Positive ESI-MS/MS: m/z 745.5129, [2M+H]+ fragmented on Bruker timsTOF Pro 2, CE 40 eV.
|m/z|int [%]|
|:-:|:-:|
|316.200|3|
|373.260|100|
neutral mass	372.2525
formula	C21H32N4O2
fragments	373.260 C21H33N4O2+
